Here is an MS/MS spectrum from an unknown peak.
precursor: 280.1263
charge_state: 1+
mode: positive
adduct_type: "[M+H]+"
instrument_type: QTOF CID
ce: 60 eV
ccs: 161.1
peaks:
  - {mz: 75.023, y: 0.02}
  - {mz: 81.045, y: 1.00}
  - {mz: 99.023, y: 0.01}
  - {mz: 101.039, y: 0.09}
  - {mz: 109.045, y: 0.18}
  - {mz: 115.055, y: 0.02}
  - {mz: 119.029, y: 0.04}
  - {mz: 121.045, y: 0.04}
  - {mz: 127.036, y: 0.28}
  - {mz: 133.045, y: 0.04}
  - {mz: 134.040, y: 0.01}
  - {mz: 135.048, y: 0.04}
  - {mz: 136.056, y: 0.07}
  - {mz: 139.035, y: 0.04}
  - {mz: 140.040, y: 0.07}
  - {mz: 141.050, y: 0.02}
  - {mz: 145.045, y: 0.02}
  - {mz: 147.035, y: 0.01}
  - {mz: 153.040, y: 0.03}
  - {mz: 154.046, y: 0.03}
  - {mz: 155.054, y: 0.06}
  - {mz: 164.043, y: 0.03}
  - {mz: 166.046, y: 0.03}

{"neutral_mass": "279.1183", "precursor_ion": "C14H16F2N3O+", "fragments": "155.054 C8H7F2N+; 139.035 C8H5F2+; 136.056 C8H7FN+; 133.045 C9H6F+; 127.036 C7H5F2+; 109.045 C7H6F+; 101.039 C8H5+; 81.045 C4H5N2+", "diagnostic_ions": "109.045 = fluorobenzyl", "formula": "C14H15F2N3O", "rdbe": "8", "groups": "tertiary amine, benzene ring, morpholine, imidazole, aryl fluoride", "smiles": "Fc1ccc(C2CN(Cc3c[nH]cn3)CCO2)c(F)c1"}
